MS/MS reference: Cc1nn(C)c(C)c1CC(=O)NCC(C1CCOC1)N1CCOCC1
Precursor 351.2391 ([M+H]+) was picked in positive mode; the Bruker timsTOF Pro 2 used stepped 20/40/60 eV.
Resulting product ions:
100.0760, 8% <C5H10NO+>
123.0921, 100% <C7H11N2+>
151.0871, 13% <C8H11N2O+>
264.1711, 34% <C14H22N3O2+>
351.2397, 63% <C18H31N4O3+>
